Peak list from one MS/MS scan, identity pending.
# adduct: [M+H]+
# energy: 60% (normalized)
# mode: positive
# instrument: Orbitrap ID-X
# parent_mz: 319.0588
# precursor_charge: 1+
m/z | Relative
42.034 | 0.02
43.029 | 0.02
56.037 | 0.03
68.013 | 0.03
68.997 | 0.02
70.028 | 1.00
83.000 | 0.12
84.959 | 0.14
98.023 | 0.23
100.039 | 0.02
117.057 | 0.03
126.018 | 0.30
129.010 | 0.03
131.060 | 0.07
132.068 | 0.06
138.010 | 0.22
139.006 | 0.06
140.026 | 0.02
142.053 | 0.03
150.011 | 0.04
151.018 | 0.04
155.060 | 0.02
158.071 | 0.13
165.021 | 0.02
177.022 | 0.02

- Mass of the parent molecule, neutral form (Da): 318.0520
- Precursor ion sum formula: C14H12ClN4O3+
- Which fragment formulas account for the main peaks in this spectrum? 158.071 C9H8N3+; 126.018 C5H4NO3+; 98.023 C4H4NO2+; 70.028 C3H4NO+; 68.013 C3H2NO+
- m/z 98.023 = C4H4NO2+
- What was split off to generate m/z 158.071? C5H4ClNO3
- What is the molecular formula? C14H11ClN4O3
- Anyone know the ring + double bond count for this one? 11
- Identify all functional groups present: amide; methoxy; benzene ring; pyrazole; aryl chloride
- Elucidated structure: COc1cc(C(=O)Nc2cnn(-c3ccccc3Cl)c2)on1
